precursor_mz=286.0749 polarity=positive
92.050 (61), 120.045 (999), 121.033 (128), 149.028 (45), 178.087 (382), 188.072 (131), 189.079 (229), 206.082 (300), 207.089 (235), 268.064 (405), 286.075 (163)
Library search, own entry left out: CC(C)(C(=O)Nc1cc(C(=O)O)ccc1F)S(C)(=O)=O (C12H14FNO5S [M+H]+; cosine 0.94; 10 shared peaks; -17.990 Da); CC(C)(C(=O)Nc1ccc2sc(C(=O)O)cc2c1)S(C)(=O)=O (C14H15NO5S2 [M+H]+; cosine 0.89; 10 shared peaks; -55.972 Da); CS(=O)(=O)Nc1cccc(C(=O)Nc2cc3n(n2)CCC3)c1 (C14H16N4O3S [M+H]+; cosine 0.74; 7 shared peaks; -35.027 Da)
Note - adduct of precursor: [M+H]+
What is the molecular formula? C12H15NO5S
Proposed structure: CC(C)(C(=O)Nc1cccc(C(=O)O)c1)S(C)(=O)=O
Instrument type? Bruker timsTOF Pro 2
Energy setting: 20 eV
Collision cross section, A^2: 165.3
